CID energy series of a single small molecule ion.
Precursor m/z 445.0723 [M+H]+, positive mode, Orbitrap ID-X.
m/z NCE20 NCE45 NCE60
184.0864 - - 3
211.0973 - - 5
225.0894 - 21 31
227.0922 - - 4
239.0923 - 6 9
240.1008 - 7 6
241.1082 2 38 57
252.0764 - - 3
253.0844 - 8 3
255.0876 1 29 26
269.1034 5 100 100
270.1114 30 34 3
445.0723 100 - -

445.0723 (C20H18ClN4O4S+) is most intense at low collision energy but is overtaken by 269.1034 (C14H13N4O2+) at high collision energy.
1. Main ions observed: 269.1034 C14H13N4O2+; 255.0876 C13H11N4O2+; 241.1082 C13H13N4O+
2. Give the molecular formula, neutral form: C20H17ClN4O4S
3. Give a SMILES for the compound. COc1ccc2nc(-c3ccc(OC)c(NS(=O)(=O)c4ccccc4Cl)c3)cn2n1
